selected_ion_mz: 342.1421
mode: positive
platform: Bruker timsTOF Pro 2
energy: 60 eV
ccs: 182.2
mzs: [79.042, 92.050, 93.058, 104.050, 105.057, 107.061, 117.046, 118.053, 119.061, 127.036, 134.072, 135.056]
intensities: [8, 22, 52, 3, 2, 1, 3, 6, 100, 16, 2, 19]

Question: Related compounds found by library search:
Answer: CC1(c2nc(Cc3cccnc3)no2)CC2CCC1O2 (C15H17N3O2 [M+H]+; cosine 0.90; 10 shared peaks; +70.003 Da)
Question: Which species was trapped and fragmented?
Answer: [M+H]+
Question: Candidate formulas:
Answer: C14H15N9O2 (-0.1 ppm), C19H17F2N3O (+2.5 ppm), C19H20FN3S (-4.0 ppm), C14H20FN5O2S (+7.8 ppm); 53 CHNOPSFCl formulas within 10 ppm
Question: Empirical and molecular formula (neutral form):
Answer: C19H17F2N3O
Question: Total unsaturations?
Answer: 12
Question: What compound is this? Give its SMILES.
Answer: c1c(F)cc(F)cc1C1(c2nc(Cc3cccnc3)no2)CCCC1
